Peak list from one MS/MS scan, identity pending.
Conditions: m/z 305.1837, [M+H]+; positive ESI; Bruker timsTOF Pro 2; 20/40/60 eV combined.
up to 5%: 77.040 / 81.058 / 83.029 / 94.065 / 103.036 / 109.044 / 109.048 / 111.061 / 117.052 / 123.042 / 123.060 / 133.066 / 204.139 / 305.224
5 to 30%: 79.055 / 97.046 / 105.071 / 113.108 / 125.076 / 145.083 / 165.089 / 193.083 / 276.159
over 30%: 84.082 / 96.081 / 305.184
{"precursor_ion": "C15H24F3N2O+", "fragments": "113.108 C6H13N2+; 96.081 C6H10N+; 84.082 C5H10N+", "formula": "C15H23F3N2O", "groups": "amide; primary amine; trifluoromethyl", "smiles": "NC1CC12CC(NC(=O)CC1CCC(C(F)(F)F)CC1)C2"}
